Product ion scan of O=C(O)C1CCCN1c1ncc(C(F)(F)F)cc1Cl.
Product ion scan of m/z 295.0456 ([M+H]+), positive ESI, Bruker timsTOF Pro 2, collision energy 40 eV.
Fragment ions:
mz = { 179.983, 206.994, 209.009, 213.064, 232.014, 234.017, 247.025, 249.041 };
intensity = { 25, 14, 4, 6, 5, 13, 5, 100 };
assignment = ["C6H2ClF3N+", "C7H3ClF3N2+", "C7H5ClF3N2+", "C10H8F3N2+", "C10H6ClF3N+", "C9H6ClF3N2+", "C10H7ClF3N2+", "C10H9ClF3N2+"]
